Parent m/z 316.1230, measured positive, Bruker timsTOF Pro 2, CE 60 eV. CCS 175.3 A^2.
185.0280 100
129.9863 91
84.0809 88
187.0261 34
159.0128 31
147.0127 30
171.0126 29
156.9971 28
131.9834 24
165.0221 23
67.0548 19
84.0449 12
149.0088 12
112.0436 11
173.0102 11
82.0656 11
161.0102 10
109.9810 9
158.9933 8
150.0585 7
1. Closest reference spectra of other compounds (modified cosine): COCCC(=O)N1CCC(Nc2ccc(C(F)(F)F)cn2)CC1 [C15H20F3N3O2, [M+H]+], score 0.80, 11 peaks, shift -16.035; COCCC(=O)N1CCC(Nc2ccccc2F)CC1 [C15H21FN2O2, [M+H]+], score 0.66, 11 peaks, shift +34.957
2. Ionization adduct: [M+H]+
3. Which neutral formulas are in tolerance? C14H19ClFN3O2 (+2.4 ppm), C10H21NO10 (-2.6 ppm), C13H24Cl2FNO2 (-3.5 ppm), C10H17F4N5S (+5.2 ppm), C7H13F4N9O (-7.0 ppm); 42 CHNOPSFCl formulas within 10 ppm
4. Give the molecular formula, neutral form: C14H19ClFN3O2
5. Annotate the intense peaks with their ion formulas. 185.0280 C8H7ClFN2+; 159.0128 C6H5ClFN2+; 147.0127 C5H5ClFN2+; 129.9863 C5H2ClFN+; 84.0809 C5H10N+
6. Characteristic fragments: 84.0809 = tetrahydropyridinium (piperidine type)
7. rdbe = 6
8. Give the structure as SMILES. COCCC(=O)N1CCC(Nc2ncc(Cl)cc2F)CC1
